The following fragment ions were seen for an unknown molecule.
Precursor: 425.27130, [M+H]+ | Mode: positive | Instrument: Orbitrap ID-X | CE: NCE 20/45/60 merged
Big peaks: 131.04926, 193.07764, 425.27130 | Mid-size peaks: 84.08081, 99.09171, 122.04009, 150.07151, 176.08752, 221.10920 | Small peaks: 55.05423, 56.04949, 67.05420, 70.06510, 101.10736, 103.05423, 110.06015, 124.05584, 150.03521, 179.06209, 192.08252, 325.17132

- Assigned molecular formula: C25H33FN4O
- Name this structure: Camicinal
- Any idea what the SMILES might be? c1ccc(NC2CCN(C(=O)Cc3ccc(CN4CCNC(C)C4)cc3)CC2)cc1F
